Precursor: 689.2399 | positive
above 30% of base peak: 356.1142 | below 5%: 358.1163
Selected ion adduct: [2M+Na]+. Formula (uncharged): C17H20ClN3O2. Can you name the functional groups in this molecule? amide; methoxy; benzene ring; pyrazole; aryl chloride. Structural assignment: COC1CCC(NC(=O)c2ccn(-c3ccc(Cl)cc3)n2)CC1. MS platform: Bruker timsTOF Pro 2. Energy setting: 60 eV. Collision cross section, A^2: 269.3.
